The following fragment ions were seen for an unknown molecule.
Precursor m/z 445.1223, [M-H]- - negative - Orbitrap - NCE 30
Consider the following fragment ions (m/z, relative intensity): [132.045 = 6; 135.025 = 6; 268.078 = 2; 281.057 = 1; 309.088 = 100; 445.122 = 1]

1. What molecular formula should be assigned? C25H19FN2O5
2. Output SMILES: O=C(Cc1ccc(F)cc1)Nc1c(C(=O)Nc2ccc3c(c2)OCCO3)oc2ccccc12
